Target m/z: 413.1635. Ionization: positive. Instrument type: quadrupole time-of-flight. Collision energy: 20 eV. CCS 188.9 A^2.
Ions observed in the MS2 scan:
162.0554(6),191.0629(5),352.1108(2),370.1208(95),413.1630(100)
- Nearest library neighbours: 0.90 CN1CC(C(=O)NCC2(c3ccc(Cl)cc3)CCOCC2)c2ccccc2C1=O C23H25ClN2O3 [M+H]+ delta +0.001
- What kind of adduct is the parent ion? [M+H]+
- Candidate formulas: C18H28ClF3N2OS (-0.2 ppm), C23H25ClN2O3 (+2.1 ppm), C11H22F6N8S (-7.3 ppm), C24H28O2S2 (+7.6 ppm), C28H25ClO (-7.7 ppm); 157 CHNOPSFCl formulas within 10 ppm
- Which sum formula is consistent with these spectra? C23H25ClN2O3
- Give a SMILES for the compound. c1cc(Cl)cc(C2(CNC(=O)C3CN(C)C(=O)c4ccccc43)CCOCC2)c1
